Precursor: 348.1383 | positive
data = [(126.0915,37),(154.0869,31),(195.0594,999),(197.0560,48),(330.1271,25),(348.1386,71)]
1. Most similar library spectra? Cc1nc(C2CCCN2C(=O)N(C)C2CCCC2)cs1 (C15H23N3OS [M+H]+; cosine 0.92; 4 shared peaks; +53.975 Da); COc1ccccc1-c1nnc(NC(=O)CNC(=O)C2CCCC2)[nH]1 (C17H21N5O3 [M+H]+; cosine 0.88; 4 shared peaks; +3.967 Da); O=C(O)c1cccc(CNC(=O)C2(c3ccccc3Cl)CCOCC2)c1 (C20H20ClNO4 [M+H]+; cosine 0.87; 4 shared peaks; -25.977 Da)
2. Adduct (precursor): [M+H]+
3. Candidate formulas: C25H17NO (0.0 ppm), C13H24ClF2NO5 (-0.2 ppm), C17H21N3O3S (+1.9 ppm); 71 CHNOPSFCl formulas within 10 ppm
4. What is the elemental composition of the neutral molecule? C17H21N3O3S
5. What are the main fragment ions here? 195.0594 C9H11N2OS+; 154.0869 C8H12NO2+; 126.0915 C7H12NO+
6. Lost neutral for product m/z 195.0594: C8H11NO2
7. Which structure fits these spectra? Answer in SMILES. Cc1cc(-c2csc(NC(=O)C(C)NC(=O)C3CCC3)n2)c(C)o1
8. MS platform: Bruker timsTOF Pro 2
9. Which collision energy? 20 eV
10. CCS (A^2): 188.4
